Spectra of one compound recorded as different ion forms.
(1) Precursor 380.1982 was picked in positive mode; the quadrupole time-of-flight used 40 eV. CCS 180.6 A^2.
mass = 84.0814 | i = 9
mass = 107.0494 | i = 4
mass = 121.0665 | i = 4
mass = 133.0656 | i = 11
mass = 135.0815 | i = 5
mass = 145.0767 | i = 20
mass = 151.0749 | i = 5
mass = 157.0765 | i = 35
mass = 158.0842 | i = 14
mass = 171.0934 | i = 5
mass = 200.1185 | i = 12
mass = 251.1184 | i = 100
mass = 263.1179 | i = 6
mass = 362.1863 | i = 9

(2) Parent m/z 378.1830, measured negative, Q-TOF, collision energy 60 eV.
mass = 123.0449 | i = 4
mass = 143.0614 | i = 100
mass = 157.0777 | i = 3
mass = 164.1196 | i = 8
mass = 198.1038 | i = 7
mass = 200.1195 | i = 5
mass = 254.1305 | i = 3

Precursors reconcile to 379.1909 from 380.1982 as [M+H]+, 379.1903 from 378.1830 as [M-H]-.
Provide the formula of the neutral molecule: C22H25N3O3
Product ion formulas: from the [M+H]+ precursor, 200.1185 C12H14N3+, 158.0842 C10H10N2+, 157.0765 C10H9N2+, 145.0767 C9H9N2+, 133.0656 C9H9O+
Annotation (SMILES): CC(Oc1cccc(CO)c1)C(=O)N1CCC(c2c[nH]c3ncccc23)CC1
